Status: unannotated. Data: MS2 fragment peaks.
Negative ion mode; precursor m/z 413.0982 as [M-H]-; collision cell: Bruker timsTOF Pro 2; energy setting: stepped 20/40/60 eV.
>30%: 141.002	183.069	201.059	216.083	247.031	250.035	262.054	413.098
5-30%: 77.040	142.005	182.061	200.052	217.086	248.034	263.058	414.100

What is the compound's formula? C21H19FN2O4S. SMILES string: COc1ccccc1N(CC(=O)Nc1cccc(F)c1)S(=O)(=O)c1ccccc1.
